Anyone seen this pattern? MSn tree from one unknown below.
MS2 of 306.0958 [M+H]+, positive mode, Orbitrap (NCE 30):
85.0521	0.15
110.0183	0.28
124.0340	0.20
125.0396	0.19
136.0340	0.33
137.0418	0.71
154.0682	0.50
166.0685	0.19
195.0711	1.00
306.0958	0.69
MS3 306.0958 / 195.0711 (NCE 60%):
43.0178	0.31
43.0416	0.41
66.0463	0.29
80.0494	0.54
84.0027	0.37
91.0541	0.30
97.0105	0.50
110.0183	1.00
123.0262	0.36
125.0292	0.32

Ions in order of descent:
C16H17FNO2S+, minus C6H4FO gives C10H13NOS+
Formula: C16H16FNO2S
Smiles: O=C(COc1ccc(F)cc1)N1CCC(c2ccsc2)C1
